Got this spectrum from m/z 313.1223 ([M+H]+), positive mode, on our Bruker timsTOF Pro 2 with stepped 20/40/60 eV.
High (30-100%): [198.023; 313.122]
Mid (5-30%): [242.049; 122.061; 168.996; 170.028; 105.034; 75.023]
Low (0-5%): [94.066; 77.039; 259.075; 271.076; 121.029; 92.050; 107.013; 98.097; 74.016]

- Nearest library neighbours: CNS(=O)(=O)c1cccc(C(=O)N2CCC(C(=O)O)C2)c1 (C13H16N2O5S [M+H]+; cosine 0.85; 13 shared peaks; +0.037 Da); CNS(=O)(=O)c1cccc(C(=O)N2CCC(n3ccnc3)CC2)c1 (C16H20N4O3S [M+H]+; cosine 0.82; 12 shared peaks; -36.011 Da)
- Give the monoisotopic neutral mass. 312.1144
- Determine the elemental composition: C14H20N2O4S
- Elemental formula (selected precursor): C14H21N2O4S+
- Annotate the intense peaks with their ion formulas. 242.049 C10H12NO4S+; 198.023 C8H8NO3S+; 122.061 C7H8NO+
- Diagnostic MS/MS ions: 105.034 = benzoyl, 77.039 = phenyl
- 2D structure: CCC1CN(C(=O)c2cccc(S(=O)(=O)NC)c2)CCO1
